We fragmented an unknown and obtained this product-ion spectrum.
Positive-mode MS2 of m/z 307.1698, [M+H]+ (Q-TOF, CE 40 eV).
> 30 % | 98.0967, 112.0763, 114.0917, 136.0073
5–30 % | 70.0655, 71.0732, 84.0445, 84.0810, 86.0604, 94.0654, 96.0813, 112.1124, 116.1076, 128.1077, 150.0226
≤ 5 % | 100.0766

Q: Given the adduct [M+H]+, what is the neutral mass? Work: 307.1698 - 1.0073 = 306.1625 Da.
23 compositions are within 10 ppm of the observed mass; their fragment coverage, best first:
C13H24ClFN4O +0.8 ppm, 100%
C11H20F2N6O2 +3.1 ppm, 100%
C13H26N2O4S +3.9 ppm, 100%
C14H19FN6O +6.8 ppm, 100%
C12H24FN4O2P +1.4 ppm, 98%
The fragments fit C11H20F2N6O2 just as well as C13H26N2O4S, but the true formula is C13H26N2O4S (+3.9 ppm, RDBE 2).
Assign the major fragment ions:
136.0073 C3H6NO3S+, loss of C10H21NO
114.0917 C6H12NO+, loss of C7H15NO3S
112.0763 C6H10NO+, loss of C7H17NO3S
98.0967 C6H12N+, loss of C7H15NO4S
96.0813 C6H10N+, loss of C7H17NO4S
84.0810 C5H10N+, loss of C8H17NO4S
70.0655 C4H8N+, loss of C9H19NO4S
Putative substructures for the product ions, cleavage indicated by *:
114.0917 *N1CC(C)OC(C)C1
112.0763 *N1CC(C)OC(C)C1
Confirmed: CC1CN(S(=O)(=O)N2CCOC(C(C)C)C2)CC(C)O1 (C13H26N2O4S).
